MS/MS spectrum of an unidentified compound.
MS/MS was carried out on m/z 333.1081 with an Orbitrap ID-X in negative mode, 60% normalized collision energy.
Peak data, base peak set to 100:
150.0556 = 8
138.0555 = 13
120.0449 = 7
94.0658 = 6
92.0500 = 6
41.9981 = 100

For [M-H]- the neutral molecule weighs 333.1081 + 1.0073 = 334.1154.
Note: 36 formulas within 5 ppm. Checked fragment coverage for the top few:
C10H19N6O5P -0.2 ppm, 100%
C16H18N2O6 -3.3 ppm, 100%
C12H14N8O4 +4.7 ppm, 100%
Tie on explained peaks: C16H18N2O6 vs C12H14N8O4. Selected C16H18N2O6 at -3.3 ppm, RDBE 9.
Given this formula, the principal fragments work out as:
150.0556 C8H8NO2-, loss of C8H9NO4
138.0555 C7H8NO2-, loss of C9H9NO4
120.0449 C7H6NO-, loss of C9H11NO5
94.0658 C6H8N-, loss of C10H9NO6
92.0500 C6H6N-, loss of C10H11NO6
41.9981 CNO-, loss of C15H17NO5; cyanate
Cleaved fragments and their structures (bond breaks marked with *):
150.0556 *NC(=O)c1cccc(OC)c1
120.0449 *NC(=O)c1cccc(*)c1
Which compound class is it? Organic acids and derivatives > Carboxylic acids and derivatives > Amino acids, peptides, and analogues
Formula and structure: C16H18N2O6; COc1cccc(C(=O)NC2CC(N)(C(=O)O)C3C(C(=O)O)C23)c1
